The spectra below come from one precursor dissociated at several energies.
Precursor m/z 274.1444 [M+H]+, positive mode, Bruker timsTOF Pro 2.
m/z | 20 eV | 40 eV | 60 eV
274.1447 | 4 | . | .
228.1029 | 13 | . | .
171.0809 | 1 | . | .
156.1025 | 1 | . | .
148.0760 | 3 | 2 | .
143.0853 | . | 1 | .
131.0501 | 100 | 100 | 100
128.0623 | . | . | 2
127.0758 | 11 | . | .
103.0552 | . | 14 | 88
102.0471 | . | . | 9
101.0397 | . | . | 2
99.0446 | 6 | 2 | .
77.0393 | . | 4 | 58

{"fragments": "228.1029 C14H14NO2+; 131.0501 C9H7O+; 127.0758 C7H11O2+; 103.0552 C8H7+; 77.0393 C6H5+", "formula": "C16H19NO3", "smiles": "CCOC1CC(C(=O)NCc2coc3ccccc23)C1"}
